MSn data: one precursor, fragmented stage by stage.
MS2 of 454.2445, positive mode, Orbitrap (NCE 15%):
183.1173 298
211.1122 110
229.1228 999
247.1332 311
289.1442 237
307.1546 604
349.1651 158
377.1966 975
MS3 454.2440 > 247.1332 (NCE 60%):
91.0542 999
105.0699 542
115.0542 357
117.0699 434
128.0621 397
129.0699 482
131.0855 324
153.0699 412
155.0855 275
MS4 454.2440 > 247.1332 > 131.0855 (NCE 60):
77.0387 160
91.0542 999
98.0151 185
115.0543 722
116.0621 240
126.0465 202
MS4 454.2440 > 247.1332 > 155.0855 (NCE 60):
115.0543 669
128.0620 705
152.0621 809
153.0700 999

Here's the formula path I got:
C23H36NO8+ -(C8H17NO5)-> C15H19O3+ -(C5H8O3)-> C10H11+
1. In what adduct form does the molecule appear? [M+NH4]+
2. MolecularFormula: C23H32O8
3. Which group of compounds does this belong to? Terpene lactones
4. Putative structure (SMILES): C=C1C(=O)OC2CC(COC(=O)C(C)C)=C(C(C)CCCOC(C)=O)C(OC(C)=O)C12
